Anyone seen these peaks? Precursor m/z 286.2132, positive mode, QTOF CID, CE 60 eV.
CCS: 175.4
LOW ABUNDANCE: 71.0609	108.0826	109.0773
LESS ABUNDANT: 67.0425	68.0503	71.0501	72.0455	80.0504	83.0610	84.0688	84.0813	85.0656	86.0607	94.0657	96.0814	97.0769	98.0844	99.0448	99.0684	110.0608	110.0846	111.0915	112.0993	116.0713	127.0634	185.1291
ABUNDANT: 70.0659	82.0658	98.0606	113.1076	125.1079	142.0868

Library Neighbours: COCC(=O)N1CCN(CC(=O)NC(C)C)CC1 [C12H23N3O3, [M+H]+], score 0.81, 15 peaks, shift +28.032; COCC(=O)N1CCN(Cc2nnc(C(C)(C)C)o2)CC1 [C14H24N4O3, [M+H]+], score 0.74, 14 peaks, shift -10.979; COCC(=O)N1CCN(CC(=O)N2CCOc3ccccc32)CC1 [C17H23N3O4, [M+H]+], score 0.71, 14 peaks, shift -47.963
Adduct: [M+H]+
Neutral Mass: 285.2052
Candidate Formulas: C14H27N3O3 (+2.4 ppm), C12H24FN7 (-6.3 ppm), C14H27F4N (-7.1 ppm)
Formula: C14H27N3O3
Precursor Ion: C14H28N3O3+
Smiles: COCC(=O)N1CCN(C(C)C(=O)NC(C)(C)C)CC1
